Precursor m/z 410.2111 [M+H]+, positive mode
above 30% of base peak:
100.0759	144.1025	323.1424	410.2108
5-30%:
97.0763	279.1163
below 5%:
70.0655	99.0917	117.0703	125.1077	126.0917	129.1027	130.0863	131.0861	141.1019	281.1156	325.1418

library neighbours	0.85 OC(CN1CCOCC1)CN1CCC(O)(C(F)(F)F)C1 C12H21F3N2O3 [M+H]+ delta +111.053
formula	C20H31N3O4S
fragments	323.1424 C16H23N2O3S+, 144.1025 C7H14NO2+, 100.0759 C5H10NO+
diagnostic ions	100.0759 = methylene-morpholinium
smiles	O=S(=O)(c1ccc2c(c1)CCC2)N1CCN(CC(O)CN2CCOCC2)CC1
instrument	Bruker timsTOF Pro 2
collision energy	stepped 20/40/60 eV
ccs	196.0
